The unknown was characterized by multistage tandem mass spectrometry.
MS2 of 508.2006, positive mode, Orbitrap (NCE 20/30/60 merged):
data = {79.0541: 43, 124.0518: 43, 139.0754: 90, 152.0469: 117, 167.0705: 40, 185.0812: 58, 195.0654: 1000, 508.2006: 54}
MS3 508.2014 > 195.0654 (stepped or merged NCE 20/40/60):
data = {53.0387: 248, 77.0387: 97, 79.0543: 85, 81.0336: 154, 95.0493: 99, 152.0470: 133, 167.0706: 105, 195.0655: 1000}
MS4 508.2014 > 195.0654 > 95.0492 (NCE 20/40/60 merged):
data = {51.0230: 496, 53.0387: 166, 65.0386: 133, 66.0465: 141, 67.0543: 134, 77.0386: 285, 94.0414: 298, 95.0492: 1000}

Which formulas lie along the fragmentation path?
C26H30N5O4S+ -(C16H19N5S)-> C10H11O4+
Ion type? [M+H]+. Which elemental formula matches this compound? C26H29N5O4S. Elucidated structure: COc1cc(C(=O)Nc2ccccc2-c2cn3c(CN4CCNCC4)csc3n2)cc(OC)c1OC.
